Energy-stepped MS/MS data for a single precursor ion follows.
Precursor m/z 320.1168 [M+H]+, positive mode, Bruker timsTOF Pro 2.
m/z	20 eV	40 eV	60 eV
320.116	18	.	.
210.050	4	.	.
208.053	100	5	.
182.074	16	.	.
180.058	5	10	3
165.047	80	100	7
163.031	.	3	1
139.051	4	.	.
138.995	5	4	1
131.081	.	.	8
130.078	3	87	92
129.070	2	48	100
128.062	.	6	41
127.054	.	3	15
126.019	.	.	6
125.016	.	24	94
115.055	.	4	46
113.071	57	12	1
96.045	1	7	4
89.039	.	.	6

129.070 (C10H9+) becomes the base peak at high energy, while 208.053 (C11H11ClNO+) holds that role at low energy.
{"fragments": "208.053 C11H11ClNO+, 182.074 C10H13ClN+, 180.058 C10H11ClN+, 165.047 C10H10Cl+, 130.078 C10H10+, 129.070 C10H9+, 128.062 C10H8+, 127.054 C10H7+", "formula": "C16H18ClN3O2", "smiles": "Cc1cc(CNC(=O)N2CCCC2c2cccc(Cl)c2)no1", "name": "2-(3-chlorophenyl)-N-[(5-methyl-1,2-oxazol-3-yl)methyl]pyrrolidine-1-carboxamide"}
